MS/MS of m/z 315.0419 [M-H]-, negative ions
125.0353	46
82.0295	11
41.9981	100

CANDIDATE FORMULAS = C13H11F3N2O2S (-0.5 ppm), C18H14ClFS (+0.9 ppm), C14H15F2O2PS (-2.1 ppm), C8H14F5O5P (-2.3 ppm), C10H12N4O6S (+4.5 ppm); 41 CHNOPSFCl formulas within 5 ppm
FORMULA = C13H11F3N2O2S
RDBE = 8
SMILES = O=c1cc(CSCc2cccc(C(F)(F)F)c2)[nH]c(=O)[nH]1
INSTRUMENT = Orbitrap ID-X
COLLISION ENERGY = NCE 60%
